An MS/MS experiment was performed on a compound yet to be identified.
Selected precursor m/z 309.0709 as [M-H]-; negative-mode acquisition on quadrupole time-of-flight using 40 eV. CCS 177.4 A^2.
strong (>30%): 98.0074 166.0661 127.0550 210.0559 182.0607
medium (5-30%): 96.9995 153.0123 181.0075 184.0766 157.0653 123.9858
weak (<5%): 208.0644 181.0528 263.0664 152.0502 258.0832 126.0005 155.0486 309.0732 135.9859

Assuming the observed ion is [M-H]-, M is 309.0709 + 1.0073 = 310.0782 Da.
Of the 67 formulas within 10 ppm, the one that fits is C17H14N2O2S (+1.9 ppm, RDBE 12).
Subformula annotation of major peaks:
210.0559 C13H8NO2-, loss of C4H5NS
182.0607 C12H8NO-, loss of C5H5NOS
166.0661 C12H8N-, loss of C5H5NO2S
127.0550 C10H7-, loss of C7H6N2O2S
98.0074 C4H4NS-, loss of C13H9NO2
Interpreted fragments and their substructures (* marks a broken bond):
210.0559 *C(=O)CNC(=O)c1ccc2ccccc2c1
182.0607 *CNC(=O)c1ccc2ccccc2c1
127.0550 *c1ccc2ccccc2c1
98.0074 *Nc1ccsc1
So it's O=C(CNC(=O)c1ccc2ccccc2c1)Nc1ccsc1, which fits C17H14N2O2S.
